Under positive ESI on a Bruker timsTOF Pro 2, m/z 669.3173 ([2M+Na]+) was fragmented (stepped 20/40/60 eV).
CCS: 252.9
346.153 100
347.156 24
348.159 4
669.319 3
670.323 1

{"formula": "C19H21N3O2", "fragments": "346.153 C19H21N3NaO2+"}
